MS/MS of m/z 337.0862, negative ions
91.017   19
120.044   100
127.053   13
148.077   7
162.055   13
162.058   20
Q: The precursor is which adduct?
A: [M-H]-
Q: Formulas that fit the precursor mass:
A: C15H18N2O5S (-0.5 ppm), C18H23ClS2 (+1.5 ppm), C15H16ClFN4O2 (-3.3 ppm), C12H16F6O4 (-5.3 ppm), C19H10N6O (+5.5 ppm); 96 CHNOPSFCl formulas within 10 ppm
Q: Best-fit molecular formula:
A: C15H18N2O5S
Q: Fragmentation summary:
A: 127.053 C5H7N2O2-, 120.044 C7H6NO-, 91.017 C6H3O-
Q: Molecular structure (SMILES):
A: COc1ccc(CNC(=O)C2CSCN2C(C)=O)cc1C(=O)O
Q: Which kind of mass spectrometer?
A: Bruker timsTOF Pro 2
Q: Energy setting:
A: 60 eV
Q: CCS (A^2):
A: 197.0
